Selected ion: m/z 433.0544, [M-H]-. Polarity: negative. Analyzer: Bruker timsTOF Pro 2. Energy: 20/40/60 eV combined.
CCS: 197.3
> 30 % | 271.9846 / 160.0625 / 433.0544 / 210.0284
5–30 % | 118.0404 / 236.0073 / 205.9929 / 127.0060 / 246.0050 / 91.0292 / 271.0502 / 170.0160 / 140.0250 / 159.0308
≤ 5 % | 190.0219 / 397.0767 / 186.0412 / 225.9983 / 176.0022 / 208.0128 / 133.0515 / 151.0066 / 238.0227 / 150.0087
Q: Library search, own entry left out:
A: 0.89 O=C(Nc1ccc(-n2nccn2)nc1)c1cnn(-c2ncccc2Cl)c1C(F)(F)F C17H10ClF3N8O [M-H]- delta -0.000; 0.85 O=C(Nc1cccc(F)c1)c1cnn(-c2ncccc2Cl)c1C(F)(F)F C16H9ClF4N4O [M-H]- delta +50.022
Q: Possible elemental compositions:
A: C17H10ClF3N8O (-0.3 ppm), C16H17ClF2N4O4S (-2.4 ppm), C21H17Cl2F5 (-2.5 ppm), C19H16Cl2F4N2O (+9.4 ppm); 349 CHNOPSFCl formulas within 10 ppm
Q: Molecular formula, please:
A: C17H10ClF3N8O
Q: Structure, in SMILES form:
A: O=C(Nc1ccc(-n2cncn2)nc1)c1cnn(-c2ncccc2Cl)c1C(F)(F)F
